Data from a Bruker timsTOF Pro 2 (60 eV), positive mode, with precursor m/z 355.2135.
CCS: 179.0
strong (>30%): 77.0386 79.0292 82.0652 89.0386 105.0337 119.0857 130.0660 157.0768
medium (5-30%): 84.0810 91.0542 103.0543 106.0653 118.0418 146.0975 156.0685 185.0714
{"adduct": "[M+H]+", "formula": "C20H26N4O2", "smiles": "CC(C)C(=O)N1CCC(NC(=O)c2ccc(Cn3cccn3)cc2)CC1", "name": "N-[1-(2-methylpropanoyl)piperidin-4-yl]-4-[(1H-pyrazol-1-yl)methyl]benzamide"}
